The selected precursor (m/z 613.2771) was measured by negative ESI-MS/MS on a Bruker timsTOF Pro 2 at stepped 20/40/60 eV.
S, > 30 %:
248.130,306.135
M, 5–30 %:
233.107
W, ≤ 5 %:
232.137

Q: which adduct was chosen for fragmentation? [2M-H]-
What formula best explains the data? C16H21NO5
Sum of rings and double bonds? 7
Structure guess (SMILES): CC1OCCCC1C(=O)N(C)c1ccc(OCC(=O)O)cc1
